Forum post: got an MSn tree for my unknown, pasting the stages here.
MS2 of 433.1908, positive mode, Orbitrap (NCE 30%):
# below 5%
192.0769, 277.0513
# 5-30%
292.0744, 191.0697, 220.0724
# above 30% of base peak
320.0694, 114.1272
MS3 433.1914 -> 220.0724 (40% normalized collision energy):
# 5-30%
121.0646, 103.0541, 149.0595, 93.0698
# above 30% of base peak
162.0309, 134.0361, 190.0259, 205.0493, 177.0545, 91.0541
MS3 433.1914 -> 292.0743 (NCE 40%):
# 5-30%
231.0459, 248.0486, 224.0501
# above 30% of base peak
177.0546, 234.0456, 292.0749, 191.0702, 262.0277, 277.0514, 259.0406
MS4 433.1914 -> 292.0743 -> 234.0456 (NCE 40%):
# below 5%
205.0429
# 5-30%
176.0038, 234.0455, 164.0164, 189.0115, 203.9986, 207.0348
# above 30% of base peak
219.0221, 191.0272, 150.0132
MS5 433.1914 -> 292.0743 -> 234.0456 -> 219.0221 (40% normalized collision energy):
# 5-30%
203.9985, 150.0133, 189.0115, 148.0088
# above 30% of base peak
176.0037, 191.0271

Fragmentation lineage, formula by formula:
C21H29N4O4S+ -(C8H15NO)-> C13H14N3O3S+
1. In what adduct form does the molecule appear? [M+H]+
2. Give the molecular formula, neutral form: C21H28N4O4S
3. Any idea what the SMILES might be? COc1ccc(C(c2sc3ncnn3c2O)N(C)C2CCCCC2)c(OC)c1OC
